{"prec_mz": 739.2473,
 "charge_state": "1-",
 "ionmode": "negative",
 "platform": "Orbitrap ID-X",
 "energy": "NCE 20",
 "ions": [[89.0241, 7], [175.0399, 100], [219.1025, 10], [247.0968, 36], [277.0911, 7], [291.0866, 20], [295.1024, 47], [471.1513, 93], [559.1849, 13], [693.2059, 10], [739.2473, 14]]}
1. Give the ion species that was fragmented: [M-H]-
2. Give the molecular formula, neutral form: C34H44O18
3. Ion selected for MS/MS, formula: C34H43O18-
4. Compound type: Carbohydrates and carbohydrate conjugates
5. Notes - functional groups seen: ester, phenol, alcohol, methoxy, glycoside, benzene ring
6. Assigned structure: COc1cc(C=CC(=O)OC(C)(C)C(OC2OC(CO)C(O)C(O)C2O)C(=O)OCc2ccc(OC3OC(CO)C(O)C(O)C3O)cc2)ccc1O
